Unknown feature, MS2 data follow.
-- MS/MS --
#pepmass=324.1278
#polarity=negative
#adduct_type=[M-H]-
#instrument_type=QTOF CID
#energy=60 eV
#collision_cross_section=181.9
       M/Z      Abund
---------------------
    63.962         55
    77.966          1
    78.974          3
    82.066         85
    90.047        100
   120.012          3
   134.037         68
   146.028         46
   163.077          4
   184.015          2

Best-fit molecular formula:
C16H23NO4S
Resolved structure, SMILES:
CCOC(=O)c1ccc(CS(=O)(=O)NC(C)(C)C2CC2)cc1
